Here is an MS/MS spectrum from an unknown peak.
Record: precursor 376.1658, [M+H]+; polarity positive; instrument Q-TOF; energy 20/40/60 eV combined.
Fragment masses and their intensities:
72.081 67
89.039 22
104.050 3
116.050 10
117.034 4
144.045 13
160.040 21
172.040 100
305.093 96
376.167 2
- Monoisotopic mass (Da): 375.1583
- Formula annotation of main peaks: 305.093 C18H13N2O3+; 172.040 C10H6NO2+; 160.040 C9H6NO2+; 89.039 C7H5+; 72.081 C4H10N+
- Determine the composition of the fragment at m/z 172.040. C10H6NO2+
- Which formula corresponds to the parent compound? C22H21N3O3
- Total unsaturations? 14
- Structure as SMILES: Cc1cccc(NC(=O)c2ccc(-c3cnco3)cc2)c1C(=O)N1CCCC1
